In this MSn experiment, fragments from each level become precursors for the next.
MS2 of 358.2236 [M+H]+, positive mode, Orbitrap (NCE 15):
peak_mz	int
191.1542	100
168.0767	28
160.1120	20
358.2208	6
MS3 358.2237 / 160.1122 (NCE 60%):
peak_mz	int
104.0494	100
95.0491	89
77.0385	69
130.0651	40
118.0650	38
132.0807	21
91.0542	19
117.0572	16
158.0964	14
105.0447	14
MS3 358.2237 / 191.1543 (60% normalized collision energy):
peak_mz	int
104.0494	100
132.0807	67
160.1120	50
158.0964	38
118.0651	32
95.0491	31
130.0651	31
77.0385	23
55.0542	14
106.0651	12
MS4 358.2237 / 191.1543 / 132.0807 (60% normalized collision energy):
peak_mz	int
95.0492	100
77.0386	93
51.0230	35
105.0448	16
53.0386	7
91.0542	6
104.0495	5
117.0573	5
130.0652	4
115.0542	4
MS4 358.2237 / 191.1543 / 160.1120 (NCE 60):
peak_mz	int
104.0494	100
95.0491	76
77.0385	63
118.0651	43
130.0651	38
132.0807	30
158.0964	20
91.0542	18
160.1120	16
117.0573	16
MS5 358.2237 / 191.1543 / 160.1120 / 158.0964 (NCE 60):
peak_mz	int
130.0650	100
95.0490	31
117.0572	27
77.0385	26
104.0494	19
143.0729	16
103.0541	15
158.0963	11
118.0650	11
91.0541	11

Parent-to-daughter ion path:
C19H28N5O2+, minus C8H14N4O2 gives C11H14N+
C19H28N5O2+, minus C7H9N3O2 gives C12H19N2+, minus C3H9N gives C9H10N+
C19H28N5O2+, minus C7H9N3O2 gives C12H19N2+, minus CH5N gives C11H14N+, minus H2 gives C11H12N+
formula	C19H27N5O2
smiles	COCCn1ccc(NC(=O)N(C)C2CCCN(c3ccccc3)C2)n1
